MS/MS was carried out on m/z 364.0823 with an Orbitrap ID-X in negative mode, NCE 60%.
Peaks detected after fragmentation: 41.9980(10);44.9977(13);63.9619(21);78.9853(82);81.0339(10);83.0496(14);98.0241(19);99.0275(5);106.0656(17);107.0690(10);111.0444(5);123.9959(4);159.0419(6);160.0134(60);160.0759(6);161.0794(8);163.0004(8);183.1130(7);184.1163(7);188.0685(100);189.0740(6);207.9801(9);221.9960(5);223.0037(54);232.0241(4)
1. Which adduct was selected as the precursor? [M-H]-
2. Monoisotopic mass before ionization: 365.0909
3. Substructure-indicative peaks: 41.9980 = cyanate
4. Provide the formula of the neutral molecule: C15H18F3NO4S
5. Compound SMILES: CS(=O)(=O)c1cc(CNC(=O)C2(O)CCCC2)cc(C(F)(F)F)c1
